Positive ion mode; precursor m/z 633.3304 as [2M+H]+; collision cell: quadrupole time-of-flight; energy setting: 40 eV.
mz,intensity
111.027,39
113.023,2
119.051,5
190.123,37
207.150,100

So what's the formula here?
C18H24N2OS
Annotated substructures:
amide; secondary amine; benzene ring; thiophene
Give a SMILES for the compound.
CCC(C)NC(=O)c1cccc(CNC(C)c2cccs2)c1
